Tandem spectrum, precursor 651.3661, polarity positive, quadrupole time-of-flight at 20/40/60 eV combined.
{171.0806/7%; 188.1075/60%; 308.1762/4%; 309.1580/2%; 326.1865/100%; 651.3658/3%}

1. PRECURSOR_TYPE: [2M+H]+
2. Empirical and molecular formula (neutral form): C19H23N3O2
3. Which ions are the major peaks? 326.1865 C19H24N3O2+, 308.1762 C19H22N3O+, 188.1075 C12H14NO+, 171.0806 C12H11O+
4. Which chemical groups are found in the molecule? amide; primary amine; benzene ring; pyridine
5. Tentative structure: CN(Cc1cccc(=O)[nH]1)C(=O)c1ccc2c(c1)C(CN)CCC2
6. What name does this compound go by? 8-(aminomethyl)-N-methyl-N-[(6-oxo-1,6-dihydropyridin-2-yl)methyl]-5,6,7,8-tetrahydronaphthalene-2-carboxamide
